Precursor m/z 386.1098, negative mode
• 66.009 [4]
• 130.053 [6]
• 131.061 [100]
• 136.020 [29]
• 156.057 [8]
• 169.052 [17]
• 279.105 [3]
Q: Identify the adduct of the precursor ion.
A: [M-H]-
Q: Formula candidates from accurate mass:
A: C19H22N3O2PS (+0.1 ppm), C18H18FN5O2S (+1.4 ppm), C15H25ClF2NO4P (-1.8 ppm), C11H22ClN5O8 (+3.6 ppm); 64 CHNOPSFCl formulas within 5 ppm
Q: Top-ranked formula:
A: C18H18FN5O2S
Q: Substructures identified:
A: methoxy; aniline nitrogen; benzene ring; aryl fluoride
Q: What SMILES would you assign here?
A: COc1cc(F)ccc1-c1ncnc(Nc2cccc(CS(C)(=N)=O)c2)n1
Q: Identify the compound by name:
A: Atuveciclib
Q: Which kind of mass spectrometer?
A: Orbitrap ID-X
Q: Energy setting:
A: NCE 60%
